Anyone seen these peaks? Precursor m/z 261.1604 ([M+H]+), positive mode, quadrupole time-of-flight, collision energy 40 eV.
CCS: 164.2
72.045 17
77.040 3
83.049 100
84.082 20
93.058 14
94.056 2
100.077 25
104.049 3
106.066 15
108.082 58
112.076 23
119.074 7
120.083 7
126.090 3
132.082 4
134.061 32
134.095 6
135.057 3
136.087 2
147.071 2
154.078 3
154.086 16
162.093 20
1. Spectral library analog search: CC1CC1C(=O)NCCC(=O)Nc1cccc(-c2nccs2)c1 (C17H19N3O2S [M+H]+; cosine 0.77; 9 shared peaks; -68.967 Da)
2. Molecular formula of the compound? C15H20N2O2
3. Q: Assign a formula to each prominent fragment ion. 162.093 C10H12NO+, 134.061 C8H8NO+, 112.076 C6H10NO+, 108.082 C7H10N+, 100.077 C5H10NO+, 84.082 C5H10N+, 83.049 C5H7O+, 72.045 C3H6NO+
4. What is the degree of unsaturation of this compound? 7
5. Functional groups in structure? amide, benzene ring
6. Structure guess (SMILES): CN(C(=O)CCNC(=O)C1CCC1)c1ccccc1
